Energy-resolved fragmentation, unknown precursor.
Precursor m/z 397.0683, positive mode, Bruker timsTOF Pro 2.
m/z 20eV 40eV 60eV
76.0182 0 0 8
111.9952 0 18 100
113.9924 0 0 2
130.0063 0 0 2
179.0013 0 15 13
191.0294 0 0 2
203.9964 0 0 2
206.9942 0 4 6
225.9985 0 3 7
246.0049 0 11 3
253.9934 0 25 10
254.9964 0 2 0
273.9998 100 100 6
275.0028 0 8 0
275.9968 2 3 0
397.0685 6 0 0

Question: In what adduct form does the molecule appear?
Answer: [M+H]+
Question: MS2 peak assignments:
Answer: 273.9998 C10H4ClF3N3O+; 246.0049 C9H4ClF3N3+
Question: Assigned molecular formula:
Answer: C17H12ClF3N4O2
Question: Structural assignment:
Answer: COc1ccccc1NC(=O)c1cnn(-c2ncccc2Cl)c1C(F)(F)F
